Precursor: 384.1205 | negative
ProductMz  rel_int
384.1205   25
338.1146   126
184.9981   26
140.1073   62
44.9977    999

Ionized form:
[M+HCOO]-
Possible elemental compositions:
C16H19F2N3OS (+1.8 ppm), C11H14F5N7 (-2.3 ppm), C15H24ClF2NOS (-3.6 ppm), C17H22ClNO4 (-4.2 ppm); 29 CHNOPSFCl formulas within 5 ppm
Neutral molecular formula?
C16H19F2N3OS
So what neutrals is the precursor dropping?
CH2O2 (formic acid from the adduct) to 338.1146
Propose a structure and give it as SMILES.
c12nc(N3CCC(C(=O)NC(C)(C)C)C3)sc1cc(F)cc2F
Chemical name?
N-tert-butyl-1-(4,6-difluoro-1,3-benzothiazol-2-yl)pyrrolidine-3-carboxamide
MS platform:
Orbitrap ID-X
Which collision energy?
merged NCE 15/20/60
